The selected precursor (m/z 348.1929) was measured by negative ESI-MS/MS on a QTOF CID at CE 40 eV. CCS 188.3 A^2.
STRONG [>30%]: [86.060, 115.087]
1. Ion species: [M+HCOO]-
2. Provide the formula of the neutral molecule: C17H25N3O2
3. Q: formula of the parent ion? C18H26N3O4-
4. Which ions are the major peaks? 115.087 C5H11N2O-; 86.060 C4H8NO-
5. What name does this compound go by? 2,2-dimethyl-3-[({6,7,8,9-tetrahydro-5H-benzo[7]annulen-5-yl}carbamoyl)amino]propanamide
6. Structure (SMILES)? CC(C)(CNC(=O)NC1CCCCc2ccccc21)C(N)=O
